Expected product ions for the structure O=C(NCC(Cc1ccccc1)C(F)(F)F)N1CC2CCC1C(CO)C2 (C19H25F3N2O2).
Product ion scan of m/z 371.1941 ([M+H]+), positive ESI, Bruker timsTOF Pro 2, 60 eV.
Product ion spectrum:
77.039(37)
79.055(100)
81.071(22)
91.055(79)
95.086(12)
105.070(31)
107.086(35)
124.112(16)
CCS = 182.1
